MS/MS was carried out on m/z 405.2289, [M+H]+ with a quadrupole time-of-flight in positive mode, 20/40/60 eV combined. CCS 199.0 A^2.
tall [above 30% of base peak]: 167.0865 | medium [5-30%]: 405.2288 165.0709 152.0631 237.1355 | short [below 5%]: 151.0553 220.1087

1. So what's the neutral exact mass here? 404.2212
2. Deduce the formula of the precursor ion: C24H29N4O2+
3. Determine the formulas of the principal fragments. 237.1355 C11H17N4O2+, 167.0865 C13H11+, 165.0709 C13H9+
4. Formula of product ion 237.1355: C11H17N4O2+
5. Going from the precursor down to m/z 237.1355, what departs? C13H12
6. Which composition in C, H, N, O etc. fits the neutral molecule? C24H28N4O2
7. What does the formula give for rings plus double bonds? 13
8. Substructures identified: amide, tertiary amine, benzene ring, piperidine, pyrazole
9. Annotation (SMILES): NC(=O)c1c[nH]nc1C1CCCN(CCOC(c2ccccc2)c2ccccc2)C1
